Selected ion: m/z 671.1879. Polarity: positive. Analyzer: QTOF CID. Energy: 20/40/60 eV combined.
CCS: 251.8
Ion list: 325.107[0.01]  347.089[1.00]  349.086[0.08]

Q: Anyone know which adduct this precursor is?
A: [2M+Na]+
Q: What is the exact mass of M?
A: 324.0989
Q: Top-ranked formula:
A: C14H17ClN4O3
